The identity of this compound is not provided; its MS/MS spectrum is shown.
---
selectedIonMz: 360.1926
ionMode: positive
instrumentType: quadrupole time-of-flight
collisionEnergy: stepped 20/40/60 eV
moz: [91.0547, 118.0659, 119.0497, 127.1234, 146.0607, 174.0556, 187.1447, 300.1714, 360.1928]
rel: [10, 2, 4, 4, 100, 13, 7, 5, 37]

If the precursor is [M+H]+, then M = 360.1926 - 1.0073 = 359.1853 Da.
10 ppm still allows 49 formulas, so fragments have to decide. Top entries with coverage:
C19H25N3O4 +2.3 ppm, 100%
C13H26N7O3P +5.1 ppm, 91%
C12H22FN9O3 +6.6 ppm, 91%
best_formula=C19H25N3O4 ppm_error=+2.3 rdbe=9
Assign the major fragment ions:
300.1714 C17H22N3O2+, loss of C2H4O2
187.1447 C9H19N2O2+, loss of C10H7NO2
174.0556 C10H8NO2+, loss of C9H18N2O2
146.0607 C9H8NO+, loss of C10H18N2O3
127.1234 C7H15N2+, loss of C12H11NO4
119.0497 C8H7O+, loss of C11H19N3O3
91.0547 C7H7+, loss of C12H19N3O4; benzyl/tropylium
Give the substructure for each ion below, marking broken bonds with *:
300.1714 *C(C)(C)N1CCN(C(=O)CN2Cc3ccccc3C2=O)CC1
187.1447 *N1CCN(C(C)(C)C(=O)OC)CC1
174.0556 *C(=O)CN1Cc2ccccc2C1=O
146.0607 *CN1Cc2ccccc2C1=O
Note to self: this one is COC(=O)C(C)(C)N1CCN(C(=O)CN2Cc3ccccc3C2=O)CC1, C19H25N3O4.
